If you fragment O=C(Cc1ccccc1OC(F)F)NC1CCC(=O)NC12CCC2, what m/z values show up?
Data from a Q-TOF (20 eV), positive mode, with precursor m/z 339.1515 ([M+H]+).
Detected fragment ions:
mass_to_charge = [138.092, 155.118, 157.046, 165.103, 299.139, 319.146, 321.141, 339.152]
rel = [56, 42, 7, 8, 100, 9, 7, 43]
ion = ["C8H12NO+", "C8H15N2O+", "C8H7F2O+", "C9H13N2O+", "C17H19N2O3+", "C17H20FN2O3+", "C17H19F2N2O2+", "C17H21F2N2O3+"]
CCS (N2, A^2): 171.2
